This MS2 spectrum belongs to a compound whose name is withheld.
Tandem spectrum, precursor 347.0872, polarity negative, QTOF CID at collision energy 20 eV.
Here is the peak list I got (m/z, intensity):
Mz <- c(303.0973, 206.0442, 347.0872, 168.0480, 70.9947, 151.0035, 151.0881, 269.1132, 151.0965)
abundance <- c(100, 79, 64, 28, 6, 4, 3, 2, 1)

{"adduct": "[M-H]-", "fragments": "303.0973 C16H16FN2OS-; 206.0442 C11H9FNS-", "formula": "C17H17FN2O3S", "rdbe": "10", "smiles": "Cc1nc(Cc2ccc(F)cc2)sc1C(=O)N1CCCC1C(=O)O"}
